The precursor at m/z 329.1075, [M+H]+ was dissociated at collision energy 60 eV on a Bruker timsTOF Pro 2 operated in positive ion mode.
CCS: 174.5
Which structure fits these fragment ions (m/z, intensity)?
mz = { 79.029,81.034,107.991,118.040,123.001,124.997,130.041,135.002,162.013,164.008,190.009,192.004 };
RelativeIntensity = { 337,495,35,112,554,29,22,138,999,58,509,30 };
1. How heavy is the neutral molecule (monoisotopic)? 328.0994
2. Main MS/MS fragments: 190.009 C8H4N3OS+, 162.013 C7H4N3S+, 135.002 C6H3N2S+, 123.001 C5H3N2S+, 81.034 C5H5O+, 79.029 C4H3N2+
3. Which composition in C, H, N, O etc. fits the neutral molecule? C16H16N4O2S
4. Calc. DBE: 11
5. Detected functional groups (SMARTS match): amide; furan; thiazole; pyrimidine
6. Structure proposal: o1cccc1CCC(C)NC(=O)c1csc(-c2ncccn2)n1
